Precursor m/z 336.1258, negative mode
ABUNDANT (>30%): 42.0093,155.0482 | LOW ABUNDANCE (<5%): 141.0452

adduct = [M-H]-
formula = C21H15N5
smiles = c1cc(-c2ccccc2)ccc1-n1nnnc1-c1c[nH]c2ccccc12
name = 3-(1-[1,1'-biphenyl]-4-yl-1H-tetraazol-5-yl)-1H-indole
instrument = Orbitrap ID-X
collision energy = NCE 60%
